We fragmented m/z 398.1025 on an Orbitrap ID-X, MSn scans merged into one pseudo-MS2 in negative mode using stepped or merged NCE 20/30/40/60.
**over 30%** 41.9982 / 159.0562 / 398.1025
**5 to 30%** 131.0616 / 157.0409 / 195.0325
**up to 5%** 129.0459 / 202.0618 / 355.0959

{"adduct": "[M-H]-", "candidate_formulas": "C19H18ClN5O3 (-0.1 ppm), C16H21N3O7S (-0.6 ppm), C14H26NO8PS (-4.8 ppm); 83 CHNOPSFCl formulas within 5 ppm", "formula": "C19H18ClN5O3", "diagnostic_ions": "41.9982 = cyanate", "smiles": "NC(=O)N1CCc2cc(NC(=O)c3cc(N4CCNC4=O)ccc3Cl)ccc21"}
